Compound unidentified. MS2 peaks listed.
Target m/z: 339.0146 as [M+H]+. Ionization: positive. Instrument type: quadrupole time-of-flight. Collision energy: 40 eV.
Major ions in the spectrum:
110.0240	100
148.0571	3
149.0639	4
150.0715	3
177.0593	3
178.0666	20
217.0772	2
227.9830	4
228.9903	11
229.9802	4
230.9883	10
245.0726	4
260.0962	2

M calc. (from [M+H]+): 339.0146 - 1.0073 = 338.0073 Da
Elemental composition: C14H12BrFN2O2, +2.1 ppm, RDBE 9.
Subformula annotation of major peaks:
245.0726 C13H10FN2O2+, loss of CH3Br
228.9903 C9H9BrFN+, loss of C5H4NO2
227.9830 C9H8BrFN+, loss of C5H5NO2
178.0666 C10H9FNO+, loss of C4H4BrNO
177.0593 C10H8FNO+, loss of C4H5BrNO
150.0715 C9H9FN+, loss of C5H4BrNO2
149.0639 C9H8FN+, loss of C5H5BrNO2
110.0240 C5H4NO2+, loss of C9H9BrFN
Which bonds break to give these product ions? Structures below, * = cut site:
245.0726 *c1cc(F)c2c(c1)CCCN2C(=O)c1cc(*)on1
228.9903 *N1CCCc2cc(Br)cc(F)c21
227.9830 *N1CCCc2cc(Br)cc(F)c21
178.0666 *C(=O)N1CCCc2cc(*)cc(F)c21
Identity: 6-bromo-8-fluoro-1-(5-methyl-1,2-oxazole-3-carbonyl)-1,2,3,4-tetrahydroquinoline, C14H12BrFN2O2, structure C1CCc2cc(Br)cc(F)c2N1C(=O)c1cc(C)on1.
